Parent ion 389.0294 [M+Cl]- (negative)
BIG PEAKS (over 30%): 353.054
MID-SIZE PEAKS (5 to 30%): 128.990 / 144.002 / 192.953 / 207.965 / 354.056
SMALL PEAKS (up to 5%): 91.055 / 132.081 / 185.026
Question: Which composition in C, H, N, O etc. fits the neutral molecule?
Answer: C16H16ClFN2O2S
Question: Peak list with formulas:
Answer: 353.054 C16H15ClFN2O2S-, 207.965 C6H4ClFNO2S-, 192.953 C6H3ClFO2S-
Question: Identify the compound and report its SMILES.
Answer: c1cccc(C2CNCC2NS(=O)(=O)c2cc(F)cc(Cl)c2)c1
Question: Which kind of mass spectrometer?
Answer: Bruker timsTOF Pro 2
Question: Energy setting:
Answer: 20/40/60 eV combined
Question: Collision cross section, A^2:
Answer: 256.8
